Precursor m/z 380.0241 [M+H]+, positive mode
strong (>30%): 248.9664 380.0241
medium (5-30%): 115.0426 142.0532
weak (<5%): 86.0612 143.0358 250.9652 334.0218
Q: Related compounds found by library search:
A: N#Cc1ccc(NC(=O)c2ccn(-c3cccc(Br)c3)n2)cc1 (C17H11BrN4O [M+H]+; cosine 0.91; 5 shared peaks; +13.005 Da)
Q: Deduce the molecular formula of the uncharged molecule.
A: C15H14BrN3O4
Q: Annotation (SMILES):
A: N1(C(=O)c2ccn(-c3cccc(Br)c3)n2)CCOC(C(=O)O)C1
Q: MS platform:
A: Bruker timsTOF Pro 2
Q: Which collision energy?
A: stepped 20/40/60 eV
Q: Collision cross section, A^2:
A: 245.2
